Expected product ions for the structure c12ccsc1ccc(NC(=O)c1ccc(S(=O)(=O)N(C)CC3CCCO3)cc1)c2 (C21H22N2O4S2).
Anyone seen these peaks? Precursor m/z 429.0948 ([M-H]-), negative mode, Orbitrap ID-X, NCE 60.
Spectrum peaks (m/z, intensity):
#m/z (Th),relative abundance,label
41.998,0.09,CNO-
63.962,0.28,
64.970,0.42,
139.993,0.53,
141.001,0.11,
174.001,0.70,
176.016,0.17,
178.053,0.45,
250.031,0.09,
251.039,1.00,C12H11O4S-
